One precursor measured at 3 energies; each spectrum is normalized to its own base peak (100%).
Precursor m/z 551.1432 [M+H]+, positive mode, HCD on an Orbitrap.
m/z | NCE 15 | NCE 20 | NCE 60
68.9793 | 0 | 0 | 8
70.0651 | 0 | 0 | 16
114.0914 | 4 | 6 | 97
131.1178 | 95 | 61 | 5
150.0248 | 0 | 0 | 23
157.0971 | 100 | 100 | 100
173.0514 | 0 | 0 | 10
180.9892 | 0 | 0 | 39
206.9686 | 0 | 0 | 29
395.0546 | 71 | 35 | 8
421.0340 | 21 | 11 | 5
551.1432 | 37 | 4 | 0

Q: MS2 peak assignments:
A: 421.0340 C19H10FN6OS2+; 395.0546 C18H12FN6S2+; 206.9686 C8H3N2OS2+; 180.9892 C7H5N2S2+; 157.0971 C7H13N2O2+; 131.1178 C6H15N2O+; 114.0914 C6H12NO+; 70.0651 C4H8N+
Q: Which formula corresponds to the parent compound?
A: C25H23FN8O2S2
Q: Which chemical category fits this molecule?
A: Pyridazines and derivatives
Q: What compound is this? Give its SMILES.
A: O=C(NCCN1CCOCC1)Nc1nc2ccc(Sc3nnc4ccc(-c5ccc(F)cc5)nn34)cc2s1
